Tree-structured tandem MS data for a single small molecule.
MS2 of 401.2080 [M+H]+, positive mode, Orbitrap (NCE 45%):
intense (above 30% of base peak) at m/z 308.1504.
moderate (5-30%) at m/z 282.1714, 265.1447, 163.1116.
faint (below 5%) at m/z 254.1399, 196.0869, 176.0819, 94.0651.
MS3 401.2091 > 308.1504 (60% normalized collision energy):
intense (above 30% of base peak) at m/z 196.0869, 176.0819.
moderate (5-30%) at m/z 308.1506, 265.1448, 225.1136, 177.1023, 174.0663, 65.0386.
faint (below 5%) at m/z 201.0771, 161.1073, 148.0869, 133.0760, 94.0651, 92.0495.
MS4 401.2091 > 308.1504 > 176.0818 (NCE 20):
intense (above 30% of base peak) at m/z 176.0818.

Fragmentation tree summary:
C23H25N6O+ -(C6H7N)-> C17H18N5O+ -(C8H8N2)-> C9H10N3O+
What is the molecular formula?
C23H24N6O
Elucidated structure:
O=C(Nc1ccccc1)N1CCC(Nc2nc(-c3cccnc3)nc3c2CCC3)C1
